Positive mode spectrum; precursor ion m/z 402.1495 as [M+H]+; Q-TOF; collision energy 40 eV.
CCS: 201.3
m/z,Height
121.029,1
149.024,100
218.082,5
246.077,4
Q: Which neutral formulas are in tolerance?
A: C12H22ClF6N5O (+1.3 ppm), C20H23N3O4S (+3.2 ppm), C22H21F2NO4 (-4.1 ppm), C17H19N7O5 (-6.3 ppm), C19H29Cl2N3S (-9.2 ppm); 136 CHNOPSFCl formulas within 10 ppm
Q: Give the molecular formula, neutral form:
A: C20H23N3O4S
Q: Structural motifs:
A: amide, benzene ring, pyrrolidine, thiazole
Q: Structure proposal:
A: CC(C)(C)c1csc(NC(=O)C2CCCN2C(=O)c2ccc3c(c2)OCO3)n1
